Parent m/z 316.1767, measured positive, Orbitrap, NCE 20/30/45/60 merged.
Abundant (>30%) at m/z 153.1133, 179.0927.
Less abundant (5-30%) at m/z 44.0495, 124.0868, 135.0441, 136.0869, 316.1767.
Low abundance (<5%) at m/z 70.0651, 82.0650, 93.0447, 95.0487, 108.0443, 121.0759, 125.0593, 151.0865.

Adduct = [M+H]+
Neutral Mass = 315.1695
Fragments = 179.0927 C8H11N4O+; 153.1133 C7H13N4+; 135.0441 C8H7O2+
Formula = C16H21N5O2
Rdbe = 9
Smiles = CCOc1ccc(NC(=O)NCc2nccc(N(C)C)n2)cc1
